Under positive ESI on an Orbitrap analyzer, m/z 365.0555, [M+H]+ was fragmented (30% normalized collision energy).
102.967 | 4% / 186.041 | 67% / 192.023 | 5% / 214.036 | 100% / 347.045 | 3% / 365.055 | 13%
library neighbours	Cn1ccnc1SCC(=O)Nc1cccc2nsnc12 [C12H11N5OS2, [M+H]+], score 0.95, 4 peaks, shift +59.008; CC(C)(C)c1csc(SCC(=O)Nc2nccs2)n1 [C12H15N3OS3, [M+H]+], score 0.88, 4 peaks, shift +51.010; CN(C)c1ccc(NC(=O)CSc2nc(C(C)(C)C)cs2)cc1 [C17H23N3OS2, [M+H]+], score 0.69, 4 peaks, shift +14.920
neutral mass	364.0486
formula	C15H16N4OS3
precursor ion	C15H17N4OS3+
fragments	214.036 C9H12NOS2+, 192.023 C8H6N3OS+, 186.041 C8H12NS2+
smiles	CC(C)(C)c1csc(SCC(=O)Nc2cccc3nsnc23)n1
